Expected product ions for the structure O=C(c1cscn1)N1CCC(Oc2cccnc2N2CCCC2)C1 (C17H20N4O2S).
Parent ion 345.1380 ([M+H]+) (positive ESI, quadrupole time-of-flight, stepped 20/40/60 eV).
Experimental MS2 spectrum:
dominant (above 30% of base peak): 111.9856 [C4H2NOS+] 123.0557 [C6H7N2O+] 165.1028 [C9H13N2O+] 345.1389 [C17H21N4O2S+]. intermediate (5-30%): 82.0291 [C4H4NO+] 163.0871 [C9H11N2O+] 181.0433 [C8H9N2OS+]. minor (below 5%): 83.9905 [C3H2NS+] 111.0555.
Collision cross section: 172.2
